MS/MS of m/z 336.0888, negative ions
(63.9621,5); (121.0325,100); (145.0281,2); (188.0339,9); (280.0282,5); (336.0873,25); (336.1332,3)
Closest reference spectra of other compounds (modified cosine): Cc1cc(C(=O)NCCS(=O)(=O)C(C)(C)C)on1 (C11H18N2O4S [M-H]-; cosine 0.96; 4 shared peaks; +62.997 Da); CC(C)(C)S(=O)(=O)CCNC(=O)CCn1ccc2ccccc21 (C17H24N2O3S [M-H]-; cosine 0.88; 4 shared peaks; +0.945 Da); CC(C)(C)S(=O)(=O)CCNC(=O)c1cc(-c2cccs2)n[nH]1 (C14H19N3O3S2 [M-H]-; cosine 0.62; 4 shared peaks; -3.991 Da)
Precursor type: [M-H]-
Neutral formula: C14H18F3NO3S
NEUTRAL_LOSSES: C4H8 (butene) to 280.0282
Please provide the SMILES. CC(C)(C)S(=O)(=O)CCNC(=O)c1cccc(C(F)(F)F)c1
Compound: N-[2-(2-methylpropane-2-sulfonyl)ethyl]-3-(trifluoromethyl)benzamide
Instrument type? Bruker timsTOF Pro 2
Energy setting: stepped 20/40/60 eV
CCS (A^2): 185.7
